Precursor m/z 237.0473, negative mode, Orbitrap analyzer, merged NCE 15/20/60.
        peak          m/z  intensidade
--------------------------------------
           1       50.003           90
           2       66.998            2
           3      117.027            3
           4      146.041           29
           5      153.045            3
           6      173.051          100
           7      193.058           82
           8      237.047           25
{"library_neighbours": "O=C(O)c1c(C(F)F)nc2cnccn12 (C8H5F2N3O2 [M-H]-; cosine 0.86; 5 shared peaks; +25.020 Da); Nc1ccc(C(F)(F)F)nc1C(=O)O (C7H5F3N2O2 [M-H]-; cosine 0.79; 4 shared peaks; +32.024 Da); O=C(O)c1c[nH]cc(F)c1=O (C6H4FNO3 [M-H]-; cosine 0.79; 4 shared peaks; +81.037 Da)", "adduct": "[M-H]-", "formula": "C11H8F2N2O2", "fragments": "193.058 C10H7F2N2-; 173.051 C10H6FN2-", "smiles": "O=C(O)c1cnn(-c2ccccc2)c1C(F)F"}
